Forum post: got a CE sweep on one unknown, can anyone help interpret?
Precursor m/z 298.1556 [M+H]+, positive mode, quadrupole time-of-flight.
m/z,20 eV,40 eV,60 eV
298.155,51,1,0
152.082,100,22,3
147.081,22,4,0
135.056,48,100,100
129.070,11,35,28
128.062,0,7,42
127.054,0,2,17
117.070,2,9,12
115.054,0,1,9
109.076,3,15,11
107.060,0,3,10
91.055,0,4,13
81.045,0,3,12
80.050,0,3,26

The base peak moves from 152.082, C7H10N3O+, at the lowest energy to 135.056, C7H7N2O+, at the highest.
FORMULA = C17H19N3O2
SMILES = O=C(NC1c2ccccc2CCC1O)c1cnn2c1CCC2
